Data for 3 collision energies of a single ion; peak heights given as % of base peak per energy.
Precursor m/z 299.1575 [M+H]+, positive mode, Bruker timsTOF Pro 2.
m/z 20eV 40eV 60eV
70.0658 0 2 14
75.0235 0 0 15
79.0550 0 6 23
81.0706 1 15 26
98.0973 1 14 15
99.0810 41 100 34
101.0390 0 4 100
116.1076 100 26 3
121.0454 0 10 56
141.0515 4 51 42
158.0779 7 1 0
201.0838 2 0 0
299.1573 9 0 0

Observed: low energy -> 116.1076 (C6H14NO+) base peak; high energy -> 101.0390 (C8H5+) base peak.
Formula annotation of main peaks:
141.0515 C8H7F2+, 121.0454 C8H6F+, 116.1076 C6H14NO+, 101.0390 C8H5+, 99.0810 C6H11O+, 98.0973 C6H12N+, 81.0706 C6H9+, 70.0658 C4H8N+
What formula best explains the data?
C15H20F2N2O2
Connectivity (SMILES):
CC(NC(=O)NCCc1ccc(F)cc1F)C1CCCO1
